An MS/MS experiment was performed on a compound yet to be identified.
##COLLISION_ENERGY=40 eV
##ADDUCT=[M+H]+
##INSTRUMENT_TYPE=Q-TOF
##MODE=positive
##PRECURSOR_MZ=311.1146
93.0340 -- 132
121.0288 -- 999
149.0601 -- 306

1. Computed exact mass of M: 310.1066
2. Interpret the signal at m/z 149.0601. C9H9O2+
3. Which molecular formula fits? C16H14N4O3
4. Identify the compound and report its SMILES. CCOc1ccc(C(=O)Oc2ccc(-n3cnnn3)cc2)cc1
